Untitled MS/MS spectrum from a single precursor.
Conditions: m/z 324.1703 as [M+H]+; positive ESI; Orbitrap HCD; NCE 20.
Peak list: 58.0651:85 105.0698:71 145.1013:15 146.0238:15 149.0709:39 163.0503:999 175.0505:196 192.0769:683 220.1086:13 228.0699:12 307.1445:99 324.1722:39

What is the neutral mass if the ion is [M+H]+? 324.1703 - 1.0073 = 323.1630 Da.
Only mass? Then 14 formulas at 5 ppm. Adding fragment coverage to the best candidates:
C19H21N3O2 -1.1 ppm, 99%
C10H23FN7O2P -1.4 ppm, 21%
C11H23ClFN7O -2.0 ppm, 18%
C12H21N9S -3.2 ppm, 13%
C16H22FN3O3 -4.6 ppm, 95%
Preferred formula C19H21N3O2 -- -1.1 ppm, RDBE 11, strongest fragment support.
Peak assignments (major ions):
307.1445 C19H19N2O2+, loss of ammonia (H3N)
192.0769 C9H10N3O2+, loss of C10H12
175.0505 C9H7N2O2+, loss of C10H15N
163.0503 C8H7N2O2+, loss of C11H15N
149.0709 C8H9N2O+, loss of C11H13NO
Q: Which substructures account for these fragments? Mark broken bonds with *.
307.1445 *C(=O)c1cccc(NC(=O)N2CC(C)(C)C2c2ccccc2)c1
192.0769 *CN(*)C(=O)Nc1cccc(C(N)=O)c1
163.0503 *C(=O)Nc1cccc(C(N)=O)c1
Taken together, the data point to O=C(N)c1cccc(NC(=O)N2CC(C)(C)C2c2ccccc2)c1 (C19H21N3O2).
